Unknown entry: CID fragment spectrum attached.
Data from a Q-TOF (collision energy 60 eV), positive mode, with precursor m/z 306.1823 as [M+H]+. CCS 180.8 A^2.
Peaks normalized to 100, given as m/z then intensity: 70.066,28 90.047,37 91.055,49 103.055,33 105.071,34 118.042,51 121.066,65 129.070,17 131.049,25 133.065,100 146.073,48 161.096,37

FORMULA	C16H23N3O3
SMILES	COc1cccc(C2CCN(CCC(=O)NC(N)=O)CC2)c1
